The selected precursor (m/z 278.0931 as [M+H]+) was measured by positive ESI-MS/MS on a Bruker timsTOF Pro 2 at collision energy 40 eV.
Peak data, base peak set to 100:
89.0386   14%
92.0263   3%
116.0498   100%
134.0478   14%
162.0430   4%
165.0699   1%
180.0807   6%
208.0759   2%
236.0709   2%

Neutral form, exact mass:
277.0851
Calculated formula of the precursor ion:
C16H12N3O2+
Assign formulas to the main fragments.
180.0807 C13H10N+, 162.0430 C8H6N2O2+, 134.0478 C7H6N2O+, 116.0498 C8H6N+, 89.0386 C7H5+
The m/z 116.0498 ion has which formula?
C8H6N+
What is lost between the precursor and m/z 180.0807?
C3H2N2O2
Identify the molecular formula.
C16H11N3O2
Double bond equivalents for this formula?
13
Which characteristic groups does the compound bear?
nitrile, benzene ring
Structure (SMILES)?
N#Cc1ccccc1COc1cccc(-c2nnco2)c1
Chemical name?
2-{[3-(1,3,4-oxadiazol-2-yl)phenoxy]methyl}benzonitrile
